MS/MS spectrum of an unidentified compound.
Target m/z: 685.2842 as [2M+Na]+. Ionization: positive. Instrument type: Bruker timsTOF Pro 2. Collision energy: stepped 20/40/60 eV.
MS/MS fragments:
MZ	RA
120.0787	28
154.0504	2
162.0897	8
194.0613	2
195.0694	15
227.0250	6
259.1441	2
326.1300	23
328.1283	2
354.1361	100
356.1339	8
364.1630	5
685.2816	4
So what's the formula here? C16H21N5OS. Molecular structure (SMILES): Cc1cccc(-n2nnnc2SCC(=O)N2CCC(C)CC2)c1.
